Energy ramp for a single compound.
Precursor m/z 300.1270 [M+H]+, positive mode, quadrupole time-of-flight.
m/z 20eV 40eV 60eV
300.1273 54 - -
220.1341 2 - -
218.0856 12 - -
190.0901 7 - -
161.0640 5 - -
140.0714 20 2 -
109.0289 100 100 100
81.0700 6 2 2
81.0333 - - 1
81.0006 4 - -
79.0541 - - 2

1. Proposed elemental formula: C14H21NO4S
2. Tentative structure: Cc1ccc(C(=O)N(C)C2CCCCC2S(C)(=O)=O)o1
